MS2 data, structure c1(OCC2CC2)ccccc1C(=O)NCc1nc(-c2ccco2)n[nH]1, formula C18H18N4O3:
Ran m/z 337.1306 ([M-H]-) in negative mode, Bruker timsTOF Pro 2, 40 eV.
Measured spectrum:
30-100%: m/z 136.041 [C7H6NO2-], 161.047 [C7H5N4O-]
5-30%: m/z 93.035 [C6H5O-], 95.061, 117.046, 118.029 [C7H4NO-], 134.036 [C6H4N3O-], 148.041 [C8H6NO2-], 163.063 [C7H7N4O-], 164.047, 337.130 [C18H17N4O3-]
0-5%: m/z 106.041 [C5H4N3-], 145.040, 159.031, 190.087 [C11H12NO2-], 238.062 [C13H8N3O2-], 239.071, 265.073 [C14H9N4O2-]
